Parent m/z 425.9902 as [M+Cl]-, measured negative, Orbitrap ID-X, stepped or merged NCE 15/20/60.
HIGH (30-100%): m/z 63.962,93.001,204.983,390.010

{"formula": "C14H12ClF2N3O4S", "smiles": "CCS(=O)(=O)c1ncc(Cl)c(C(=O)Nc2ccc(OC(F)F)cc2)n1"}
